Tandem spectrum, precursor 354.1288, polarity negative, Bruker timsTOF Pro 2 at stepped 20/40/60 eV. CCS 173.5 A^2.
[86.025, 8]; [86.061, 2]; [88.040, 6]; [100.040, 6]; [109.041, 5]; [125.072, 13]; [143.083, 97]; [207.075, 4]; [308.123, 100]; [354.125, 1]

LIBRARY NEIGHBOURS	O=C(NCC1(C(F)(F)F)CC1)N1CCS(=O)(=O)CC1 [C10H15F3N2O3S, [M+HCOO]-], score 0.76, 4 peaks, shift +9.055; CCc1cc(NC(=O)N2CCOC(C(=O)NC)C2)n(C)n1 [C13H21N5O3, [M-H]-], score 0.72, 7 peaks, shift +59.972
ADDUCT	[M+HCOO]-
CANDIDATE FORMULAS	C12H18F3N3O3 (+1.8 ppm), C10H15F4N7 (-6.2 ppm), C10H18ClF2N7 (+8.3 ppm), C7H16F5N7O (-9.9 ppm); 33 CHNOPSFCl formulas within 10 ppm
FORMULA	C12H18F3N3O3
FRAGMENTS	308.123 C12H17F3N3O3-; 143.083 C6H11N2O2-; 125.072 C6H9N2O-
GROUPS	amide; urea; morpholine; trifluoromethyl
NAME	N2-methyl-N4-{[1-(trifluoromethyl)cyclopropyl]methyl}morpholine-2,4-dicarboxamide
SMILES	CNC(=O)C1CN(C(=O)NCC2(C(F)(F)F)CC2)CCO1
